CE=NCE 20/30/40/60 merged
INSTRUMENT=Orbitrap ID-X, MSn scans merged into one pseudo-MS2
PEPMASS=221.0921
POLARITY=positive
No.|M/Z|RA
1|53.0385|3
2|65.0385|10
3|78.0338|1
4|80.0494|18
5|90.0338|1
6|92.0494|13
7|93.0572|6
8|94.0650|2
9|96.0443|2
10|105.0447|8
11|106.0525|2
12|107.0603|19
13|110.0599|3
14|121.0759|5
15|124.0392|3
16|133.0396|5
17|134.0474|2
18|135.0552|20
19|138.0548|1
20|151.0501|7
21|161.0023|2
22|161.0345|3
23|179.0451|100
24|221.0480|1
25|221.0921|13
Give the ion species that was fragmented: [M+H]+. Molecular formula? C11H12N2O3. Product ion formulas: 179.0451 C8H7N2O3+, 135.0552 C7H7N2O+, 107.0603 C6H7N2+. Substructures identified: carboxylic acid; benzene ring; imidazole. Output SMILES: CC(C)n1c(=O)[nH]c2ccc(C(=O)O)cc21.
